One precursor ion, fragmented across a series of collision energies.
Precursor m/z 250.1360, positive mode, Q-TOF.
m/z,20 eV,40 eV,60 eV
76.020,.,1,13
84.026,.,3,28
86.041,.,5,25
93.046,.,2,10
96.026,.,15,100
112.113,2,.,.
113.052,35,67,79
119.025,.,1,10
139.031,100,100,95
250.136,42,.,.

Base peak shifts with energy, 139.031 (C6H4FN2O+) first, then 96.026 (C5H3FN+) at the top of the ramp.
1. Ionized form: [M+H]+
2. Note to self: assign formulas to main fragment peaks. 139.031 C6H4FN2O+; 113.052 C5H6FN2+; 96.026 C5H3FN+
3. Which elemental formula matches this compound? C13H16FN3O
4. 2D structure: O=C(Nc1cncc(F)c1)N1CCC12CCCC2
